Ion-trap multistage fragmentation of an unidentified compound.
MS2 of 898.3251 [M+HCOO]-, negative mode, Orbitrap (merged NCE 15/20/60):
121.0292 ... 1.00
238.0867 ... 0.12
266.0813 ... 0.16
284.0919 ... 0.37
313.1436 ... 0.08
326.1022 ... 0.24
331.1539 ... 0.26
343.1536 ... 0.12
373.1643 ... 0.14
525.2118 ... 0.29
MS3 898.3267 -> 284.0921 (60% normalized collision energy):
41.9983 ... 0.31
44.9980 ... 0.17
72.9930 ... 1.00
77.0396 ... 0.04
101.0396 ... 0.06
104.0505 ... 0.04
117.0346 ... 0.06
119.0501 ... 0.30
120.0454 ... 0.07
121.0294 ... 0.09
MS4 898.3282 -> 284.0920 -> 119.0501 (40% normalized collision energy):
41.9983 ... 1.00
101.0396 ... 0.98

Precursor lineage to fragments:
C48H52NO16- -(C32H38O12)-> C16H14NO4- -(C8H7NO3)-> C8H7O-
FORMULA	C47H51NO14
SMILES	CC(=O)OC1C(=O)C2(C)C(O)CC3OCC3(OC(C)=O)C2C(OC(=O)c2ccccc2)C2(O)CC(OC(=O)C(O)C(NC(=O)c3ccccc3)c3ccccc3)C(C)=C1C2(C)C
NAME	7-Epitaxol
